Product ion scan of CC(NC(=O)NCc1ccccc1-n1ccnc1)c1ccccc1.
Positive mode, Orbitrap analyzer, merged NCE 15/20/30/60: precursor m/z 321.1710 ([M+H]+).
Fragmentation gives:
#	m/z	I	label
1	79.0542	122	C6H7+
2	95.0491	54
3	103.0542	116	C8H7+
4	105.0698	999	C8H9+
5	130.0652	237	C9H8N+
6	142.1225	68
7	156.0682	61	C10H8N2+
8	157.0761	377	C10H9N2+
9	174.1026	46	C10H12N3+
10	200.0820	224	C11H10N3O+
11	217.1084	591	C11H13N4O+
12	321.1708	792	C19H21N4O+
